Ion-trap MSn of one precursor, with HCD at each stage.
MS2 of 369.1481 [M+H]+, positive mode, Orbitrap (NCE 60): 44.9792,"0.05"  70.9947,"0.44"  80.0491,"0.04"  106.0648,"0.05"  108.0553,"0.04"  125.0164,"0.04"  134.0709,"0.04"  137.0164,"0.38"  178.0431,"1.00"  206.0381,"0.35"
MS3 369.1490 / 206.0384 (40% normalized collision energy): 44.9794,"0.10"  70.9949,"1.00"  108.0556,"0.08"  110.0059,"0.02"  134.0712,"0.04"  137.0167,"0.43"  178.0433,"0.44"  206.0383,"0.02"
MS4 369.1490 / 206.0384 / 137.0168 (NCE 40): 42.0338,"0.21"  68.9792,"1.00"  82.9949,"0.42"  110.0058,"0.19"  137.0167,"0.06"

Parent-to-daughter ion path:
C18H21N6OS+, minus C9H13N3 gives C9H8N3OS+, minus C3H3NO gives C6H5N2S+
Best-fit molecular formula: C18H20N6OS. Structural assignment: Cc1nc(-c2cnn(C)c2)sc1C(=O)N1CCNCC1c1cccnc1.
